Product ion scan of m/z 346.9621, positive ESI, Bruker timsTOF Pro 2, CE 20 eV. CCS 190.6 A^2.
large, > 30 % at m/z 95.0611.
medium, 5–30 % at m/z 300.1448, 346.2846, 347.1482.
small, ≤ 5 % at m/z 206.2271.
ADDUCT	[M+H]+
FORMULA	C12H12BrClN2OS
SMILES	Cn1nccc1CS(=O)Cc1cc(Br)ccc1Cl
